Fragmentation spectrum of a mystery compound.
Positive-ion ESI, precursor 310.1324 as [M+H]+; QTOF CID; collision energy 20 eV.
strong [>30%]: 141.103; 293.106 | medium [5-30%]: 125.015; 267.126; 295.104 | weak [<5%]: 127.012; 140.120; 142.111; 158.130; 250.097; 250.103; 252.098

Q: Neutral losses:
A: H3N (ammonia) to 293.106, CHNO (isocyanic acid) to 267.126
Q: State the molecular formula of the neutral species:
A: C15H20ClN3O2
Q: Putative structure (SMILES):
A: NC(=O)NCC1CCCCN1C(=O)Cc1ccccc1Cl
